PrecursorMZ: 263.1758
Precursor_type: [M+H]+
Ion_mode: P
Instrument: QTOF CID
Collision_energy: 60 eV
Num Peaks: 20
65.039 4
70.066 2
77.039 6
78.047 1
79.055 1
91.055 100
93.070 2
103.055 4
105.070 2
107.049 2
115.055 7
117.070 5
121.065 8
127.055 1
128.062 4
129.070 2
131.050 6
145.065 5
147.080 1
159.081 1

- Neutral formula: C15H22N2O2
- MS2 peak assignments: 131.050 C9H7O+; 121.065 C8H9O+; 115.055 C9H7+; 91.055 C7H7+; 77.039 C6H5+
- Title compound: N-ethyl-2-[(2-methoxyphenyl)methyl]pyrrolidine-1-carboxamide
- Enter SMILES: CCNC(=O)N1CCCC1Cc1ccccc1OC
